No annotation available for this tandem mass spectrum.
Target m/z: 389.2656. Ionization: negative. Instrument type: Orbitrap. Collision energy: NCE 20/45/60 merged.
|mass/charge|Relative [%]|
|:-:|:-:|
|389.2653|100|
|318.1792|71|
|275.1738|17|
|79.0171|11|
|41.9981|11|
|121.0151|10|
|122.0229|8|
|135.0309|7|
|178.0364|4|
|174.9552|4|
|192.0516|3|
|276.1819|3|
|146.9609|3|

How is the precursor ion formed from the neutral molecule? [M-H]-
What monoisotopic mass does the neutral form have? 390.2743
Write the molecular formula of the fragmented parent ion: C20H33N6O2-
Fragment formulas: 318.1792 C15H22N6O2-; 192.0516 C7H6N5O2-; 178.0364 C6H4N5O2-; 135.0309 C5H3N4O-; 41.9981 CNO-
Any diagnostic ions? 41.9981 = cyanate
What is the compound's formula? C20H34N6O2
Canonical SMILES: CCCC(C)Oc1nc(N)c2[nH]c(=O)n(CCCCCN3CCCCC3)c2n1
